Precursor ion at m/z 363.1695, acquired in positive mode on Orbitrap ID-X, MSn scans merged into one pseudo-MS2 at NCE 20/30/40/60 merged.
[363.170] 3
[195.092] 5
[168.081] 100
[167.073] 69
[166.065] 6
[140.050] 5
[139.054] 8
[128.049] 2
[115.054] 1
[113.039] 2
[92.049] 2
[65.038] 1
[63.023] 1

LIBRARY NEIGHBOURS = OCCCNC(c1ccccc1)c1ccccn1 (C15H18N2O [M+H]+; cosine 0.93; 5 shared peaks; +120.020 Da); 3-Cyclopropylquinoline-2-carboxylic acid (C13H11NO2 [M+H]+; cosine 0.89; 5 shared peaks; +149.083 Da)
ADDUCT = [M+H]+
NEUTRAL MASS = 362.1630
CANDIDATE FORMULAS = C12H20F2N8O3 (-1.2 ppm), C22H22N2O3 (-2.3 ppm), C9H21F3N8O4 (-4.3 ppm); 37 CHNOPSFCl formulas within 5 ppm
FORMULA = C22H22N2O3
FRAGMENTS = 195.092 C13H11N2+; 168.081 C12H10N+; 167.073 C12H9N+; 166.065 C12H8N+
SMILES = COc1cc(C=NN(c2ccccc2)c2ccccc2)cc(OC)c1OC
